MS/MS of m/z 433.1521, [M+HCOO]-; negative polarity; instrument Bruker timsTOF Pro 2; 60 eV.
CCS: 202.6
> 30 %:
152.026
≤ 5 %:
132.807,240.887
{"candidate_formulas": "C10H23F2N8O4P (-2.3 ppm), C21H25ClN2O3 (-3.8 ppm), C11H23ClF6N6 (-9.8 ppm); 114 CHNOPSFCl formulas within 10 ppm", "formula": "C21H25ClN2O3", "precursor_ion": "C22H26ClN2O5-", "fragments": "152.026 C8H7ClN-", "smiles": "C1COCCN1C(CNC(=O)C(OC)c1ccccc1)c1ccc(Cl)cc1"}
